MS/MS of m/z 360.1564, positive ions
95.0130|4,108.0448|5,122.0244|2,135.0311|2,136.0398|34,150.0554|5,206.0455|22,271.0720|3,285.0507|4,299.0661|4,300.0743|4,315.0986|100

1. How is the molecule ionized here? [M+H]+
2. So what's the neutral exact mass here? 359.1481
3. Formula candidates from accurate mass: C14H28F2NO3PS (-1.2 ppm), C18H21N3O5 (+2.8 ppm), C10H25N5O7S (+4.6 ppm), C13H22ClN7O3 (+5.2 ppm), C17H22N5O2P (-5.5 ppm); 65 CHNOPSFCl formulas within 10 ppm
4. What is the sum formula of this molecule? C18H21N3O5
5. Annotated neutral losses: C2H7N (dimethylamine or ethylamine) to 315.0986
6. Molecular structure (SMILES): COc1ccc(C(=O)Nc2cc(OC)c(OC)cc2C(=O)N(C)C)cn1
7. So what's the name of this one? N-[2-(dimethylcarbamoyl)-4,5-dimethoxyphenyl]-6-methoxypyridine-3-carboxamide
8. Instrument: Bruker timsTOF Pro 2
9. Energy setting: stepped 20/40/60 eV
10. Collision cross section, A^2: 263.6
